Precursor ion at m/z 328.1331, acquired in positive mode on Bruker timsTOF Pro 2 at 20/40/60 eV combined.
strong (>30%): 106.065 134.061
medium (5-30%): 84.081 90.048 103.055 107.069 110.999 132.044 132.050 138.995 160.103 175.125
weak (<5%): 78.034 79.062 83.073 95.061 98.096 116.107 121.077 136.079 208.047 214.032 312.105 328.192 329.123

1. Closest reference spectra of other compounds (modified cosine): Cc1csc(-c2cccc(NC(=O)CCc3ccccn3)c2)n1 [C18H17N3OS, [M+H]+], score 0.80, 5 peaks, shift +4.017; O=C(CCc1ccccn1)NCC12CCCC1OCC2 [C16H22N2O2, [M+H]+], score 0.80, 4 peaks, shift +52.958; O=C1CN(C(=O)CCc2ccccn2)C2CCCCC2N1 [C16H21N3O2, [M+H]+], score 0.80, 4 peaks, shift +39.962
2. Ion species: [M+H]+
3. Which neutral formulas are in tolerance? C14H21N3O4S (+1.7 ppm), C17H18ClN5 (+2.3 ppm), C10H14F5N7 (+8.4 ppm), C10H17N9O2S (+9.9 ppm); 50 CHNOPSFCl formulas within 10 ppm
4. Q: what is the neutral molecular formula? C14H21N3O4S
5. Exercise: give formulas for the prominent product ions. 312.105 C13H18N3O4S+, 134.061 C8H8NO+, 132.044 C8H6NO+, 121.077 C7H9N2+, 106.065 C7H8N+, 103.055 C8H7+, 84.081 C5H10N+, 78.034 C5H4N+
6. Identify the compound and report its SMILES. CC1CN(S(=O)(=O)NCc2ccc(C(N)=O)cc2)CC(C)O1
